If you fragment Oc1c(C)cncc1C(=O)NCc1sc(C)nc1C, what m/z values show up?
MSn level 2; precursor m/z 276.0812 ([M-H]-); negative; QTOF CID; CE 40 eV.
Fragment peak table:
70.9977:15 74.0067:2 100.0227:16 107.0380:34 108.0460:100 112.0218:2 114.0397:2 126.0014:2 133.0403:20 136.0406:4 141.0490:3 151.0512:32 163.0518:4 177.0680:2 200.0833:20 276.0829:6
Collision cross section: 168.5
